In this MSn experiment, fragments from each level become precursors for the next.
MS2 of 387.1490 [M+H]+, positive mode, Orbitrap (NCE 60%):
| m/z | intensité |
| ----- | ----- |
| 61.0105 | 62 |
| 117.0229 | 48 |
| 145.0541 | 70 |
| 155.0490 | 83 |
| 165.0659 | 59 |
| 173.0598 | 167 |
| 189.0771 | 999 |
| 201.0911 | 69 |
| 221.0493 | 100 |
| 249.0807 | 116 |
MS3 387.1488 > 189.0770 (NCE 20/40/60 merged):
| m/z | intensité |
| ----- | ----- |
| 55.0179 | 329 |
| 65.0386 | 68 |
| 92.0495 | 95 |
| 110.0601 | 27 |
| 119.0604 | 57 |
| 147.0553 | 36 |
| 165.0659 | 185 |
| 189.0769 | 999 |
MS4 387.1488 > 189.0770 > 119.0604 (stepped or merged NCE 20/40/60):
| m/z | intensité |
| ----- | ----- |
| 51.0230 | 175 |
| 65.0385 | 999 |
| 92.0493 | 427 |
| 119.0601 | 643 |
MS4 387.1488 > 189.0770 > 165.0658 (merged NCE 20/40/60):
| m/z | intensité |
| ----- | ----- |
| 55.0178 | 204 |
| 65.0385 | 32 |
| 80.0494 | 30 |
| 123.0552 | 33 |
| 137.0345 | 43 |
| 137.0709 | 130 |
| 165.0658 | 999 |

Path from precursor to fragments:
C19H23N4O3S+ -(C10H14O2S)-> C9H9N4O+
Formula	C19H22N4O3S
Smiles	CCOc1cc(C2C3=C(CCCC3=O)Nc3nc(SCC)nn32)ccc1O
